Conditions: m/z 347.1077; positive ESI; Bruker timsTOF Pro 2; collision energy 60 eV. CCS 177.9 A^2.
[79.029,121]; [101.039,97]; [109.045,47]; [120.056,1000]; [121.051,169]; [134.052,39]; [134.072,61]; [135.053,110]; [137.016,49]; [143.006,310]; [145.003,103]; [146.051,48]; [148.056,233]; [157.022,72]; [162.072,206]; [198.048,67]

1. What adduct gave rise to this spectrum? [M+H]+
2. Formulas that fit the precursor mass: C14H16F6O3 (+0.2 ppm), C17H16ClFN4O (+2.2 ppm), C18H19O5P (+9.9 ppm); 93 CHNOPSFCl formulas within 10 ppm
3. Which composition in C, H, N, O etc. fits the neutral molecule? C17H16ClFN4O
4. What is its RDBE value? 11
5. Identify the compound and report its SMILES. Fc1ccc(C2CN(Cc3cn4cccnc4n3)CCO2)c(Cl)c1
